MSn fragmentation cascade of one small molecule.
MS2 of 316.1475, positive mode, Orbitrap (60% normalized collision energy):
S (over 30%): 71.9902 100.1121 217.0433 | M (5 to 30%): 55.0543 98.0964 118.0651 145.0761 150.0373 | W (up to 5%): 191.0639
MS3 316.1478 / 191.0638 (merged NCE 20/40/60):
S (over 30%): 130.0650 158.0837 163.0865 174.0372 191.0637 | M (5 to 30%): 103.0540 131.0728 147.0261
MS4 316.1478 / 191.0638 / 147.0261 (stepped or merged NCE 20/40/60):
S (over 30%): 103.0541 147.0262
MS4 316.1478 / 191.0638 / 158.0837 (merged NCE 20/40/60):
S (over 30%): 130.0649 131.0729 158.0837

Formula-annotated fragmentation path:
C17H22N3OS+, minus C7H11NO gives C10H11N2S+, minus CH4N2 gives C9H7S+
C17H22N3OS+, minus C7H11NO gives C10H11N2S+, minus HS gives C10H10N2+
{"adduct": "[M+H]+", "formula": "C17H21N3OS", "smiles": "Cc1ccc(-c2nsc(C(=O)N3CCCC(C)C3)c2N)cc1"}
